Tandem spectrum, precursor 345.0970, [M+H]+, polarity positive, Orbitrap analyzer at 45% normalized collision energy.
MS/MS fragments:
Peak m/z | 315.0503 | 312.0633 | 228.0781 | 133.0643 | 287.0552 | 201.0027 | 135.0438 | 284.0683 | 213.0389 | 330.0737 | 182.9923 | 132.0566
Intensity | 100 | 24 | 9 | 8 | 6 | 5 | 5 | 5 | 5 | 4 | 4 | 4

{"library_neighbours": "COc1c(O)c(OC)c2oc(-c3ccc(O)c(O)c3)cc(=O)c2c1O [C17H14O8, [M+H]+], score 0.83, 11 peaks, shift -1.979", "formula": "C18H16O7", "name": "Nevadensin", "smiles": "COc1ccc(-c2cc(=O)c3c(O)c(OC)c(O)c(OC)c3o2)cc1"}
